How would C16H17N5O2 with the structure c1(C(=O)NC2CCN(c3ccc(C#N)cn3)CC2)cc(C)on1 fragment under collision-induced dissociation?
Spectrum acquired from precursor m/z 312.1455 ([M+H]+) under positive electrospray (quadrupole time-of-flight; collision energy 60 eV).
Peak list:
pk 76.018 0.11 (C5H2N+); pk 103.029 1.00 (C6H3N2+); pk 105.045 0.23 (C6H5N2+); pk 110.024 0.05 (C5H4NO2+); pk 130.041 0.05 (C7H4N3+); pk 131.060 0.07 (C8H7N2+); pk 132.056 0.88 (C7H6N3+); pk 144.056 0.09 (C8H6N3+); pk 156.056 0.05 (C9H6N3+); pk 157.063 0.06; pk 158.072 0.26 (C9H8N3+); pk 170.071 0.05 (C10H8N3+)
Ion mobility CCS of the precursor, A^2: 177.2
